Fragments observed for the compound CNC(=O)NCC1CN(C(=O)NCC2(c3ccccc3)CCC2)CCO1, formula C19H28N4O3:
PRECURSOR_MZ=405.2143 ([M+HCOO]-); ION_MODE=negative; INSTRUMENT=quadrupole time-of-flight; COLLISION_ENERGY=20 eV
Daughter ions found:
mass	rel. int.	assignment
73.041	7	C2H5N2O-
115.051	3	C4H7N2O2-
172.108	40	C7H14N3O2-
172.113	7	C12H14N-
302.186	4	C17H24N3O2-
359.208	100	C19H27N4O3-
405.215	36
Ion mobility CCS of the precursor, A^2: 196.1
